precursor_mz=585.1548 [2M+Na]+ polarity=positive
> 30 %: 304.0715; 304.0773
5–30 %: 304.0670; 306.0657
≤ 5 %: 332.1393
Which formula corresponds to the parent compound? C14H16ClNO3
rdbe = 7
Which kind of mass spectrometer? Bruker timsTOF Pro 2
Collision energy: 20 eV
CCS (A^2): 212.6
